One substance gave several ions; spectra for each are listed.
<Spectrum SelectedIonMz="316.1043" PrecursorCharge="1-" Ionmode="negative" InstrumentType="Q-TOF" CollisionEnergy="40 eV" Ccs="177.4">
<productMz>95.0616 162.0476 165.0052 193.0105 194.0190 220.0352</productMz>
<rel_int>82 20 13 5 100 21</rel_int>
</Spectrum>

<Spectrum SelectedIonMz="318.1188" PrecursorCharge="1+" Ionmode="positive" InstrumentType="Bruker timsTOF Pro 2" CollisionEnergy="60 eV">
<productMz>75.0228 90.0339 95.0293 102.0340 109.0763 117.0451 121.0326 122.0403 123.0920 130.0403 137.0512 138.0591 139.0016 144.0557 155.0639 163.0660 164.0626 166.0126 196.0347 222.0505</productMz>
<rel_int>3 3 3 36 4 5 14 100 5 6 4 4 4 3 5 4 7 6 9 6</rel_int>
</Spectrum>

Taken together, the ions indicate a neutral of 317.1116 from 316.1043 as [M-H]-; 317.1115 from 318.1188 as [M+H]+.
FORMULA: C15H16FN5S
FRAGMENTS: from the [M+H]+ precursor, 222.0505 C10H9FN3S+, 196.0347 C8H7FN3S+, 164.0626 C8H7FN3+, 155.0639 C7H11N2S+, 123.0920 C7H11N2+
SMILES: Cc1cc(C)n(CCSc2nnc(-c3ccccc3F)[nH]2)n1
